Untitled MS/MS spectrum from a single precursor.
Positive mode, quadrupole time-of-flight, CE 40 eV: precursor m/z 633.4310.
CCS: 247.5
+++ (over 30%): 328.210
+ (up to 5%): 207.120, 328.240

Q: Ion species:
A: [2M+Na]+
Q: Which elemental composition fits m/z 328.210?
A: C16H27N5NaO+
Q: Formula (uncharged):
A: C16H27N5O
Q: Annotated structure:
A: Cc1nc(C)n(CC2CCCN(CCN3CCCC3=O)C2)n1
